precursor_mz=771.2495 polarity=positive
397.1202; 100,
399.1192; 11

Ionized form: [2M+Na]+
Neutral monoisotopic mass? 374.1300
Which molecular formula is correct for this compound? C19H22N2O4S
Formula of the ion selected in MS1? C38H44N4NaO8S2+
MS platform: Bruker timsTOF Pro 2
Which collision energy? 20/40/60 eV combined
CCS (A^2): 278.8
